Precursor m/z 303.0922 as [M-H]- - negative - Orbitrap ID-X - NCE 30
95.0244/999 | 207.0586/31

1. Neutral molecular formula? C14H16N4O2S
2. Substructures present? urea, piperidine, thiophene
3. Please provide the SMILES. O=C(Nc1cccs1)N1CCCC(Oc2cccnn2)C1
